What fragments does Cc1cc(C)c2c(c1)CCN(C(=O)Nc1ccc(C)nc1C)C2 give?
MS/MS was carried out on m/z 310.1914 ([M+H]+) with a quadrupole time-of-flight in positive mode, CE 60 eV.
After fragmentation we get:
strong (>30%): 149.071 [C8H9N2O+] 121.076 [C7H9N2+]
medium (5-30%): 80.050 94.065 [C6H8N+]
weak (<5%): 105.045 [C6H5N2+] 106.065 [C7H8N+] 148.064 [C8H8N2O+] 93.057 [C6H7N+] 78.034 133.040 [C7H5N2O+]
CCS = 184.6
